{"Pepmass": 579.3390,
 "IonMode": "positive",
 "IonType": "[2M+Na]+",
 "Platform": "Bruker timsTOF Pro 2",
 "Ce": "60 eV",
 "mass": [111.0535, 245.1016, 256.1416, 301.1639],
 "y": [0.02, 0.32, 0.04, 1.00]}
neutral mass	278.1743
precursor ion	C28H44N8NaO4+
fragments	301.1639 C14H22N4NaO2+, 256.1416 C13H19N3NaO+, 245.1016 C10H14N4NaO2+
formula	C14H22N4O2
rdbe	6
groups	amide, pyrazole
smiles	C(C)(NC(=O)c1cc(C2CC2)nn1C(C)(C)C)C(N)=O
